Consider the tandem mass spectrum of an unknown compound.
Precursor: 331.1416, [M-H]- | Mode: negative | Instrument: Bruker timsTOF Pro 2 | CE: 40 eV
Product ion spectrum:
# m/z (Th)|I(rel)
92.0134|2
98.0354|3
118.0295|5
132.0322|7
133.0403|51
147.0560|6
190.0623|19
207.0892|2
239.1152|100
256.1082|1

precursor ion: C16H19N4O4-
formula: C16H20N4O4
smiles: COC(=O)N1CCC(NCc2nc(-c3cccc(O)c3)no2)CC1
